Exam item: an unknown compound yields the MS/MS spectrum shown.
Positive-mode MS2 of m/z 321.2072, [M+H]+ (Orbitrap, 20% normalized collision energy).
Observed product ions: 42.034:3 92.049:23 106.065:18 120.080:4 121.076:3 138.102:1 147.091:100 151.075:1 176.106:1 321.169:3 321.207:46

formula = C20H24N4
groups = tertiary amine, benzene ring, pyridine, imidazole
smiles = CC(C)(C)c1nc2ccccc2n1C1CN(Cc2cccnc2)C1
